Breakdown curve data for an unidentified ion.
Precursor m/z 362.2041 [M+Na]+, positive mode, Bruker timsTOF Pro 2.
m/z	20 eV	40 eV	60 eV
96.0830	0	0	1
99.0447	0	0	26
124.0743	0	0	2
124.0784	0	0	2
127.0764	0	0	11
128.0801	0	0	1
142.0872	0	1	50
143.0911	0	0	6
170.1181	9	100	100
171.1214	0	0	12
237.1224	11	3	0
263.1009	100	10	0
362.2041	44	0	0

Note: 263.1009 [C11H16N2NaO4+] is the top peak at low CE, replaced by 170.1181 [C9H16NO2+] once the energy is high.
Q: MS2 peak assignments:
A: 263.1009 C11H16N2NaO4+; 237.1224 C12H17N2O3+; 170.1181 C9H16NO2+; 142.0872 C7H12NO2+; 127.0764 C7H11O2+; 99.0447 C5H7O2+
Q: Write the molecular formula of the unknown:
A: C17H29N3O4
Q: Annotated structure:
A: CCOC(=O)C1CCCN(CC(=O)NC(=O)NC2CCCCC2)C1
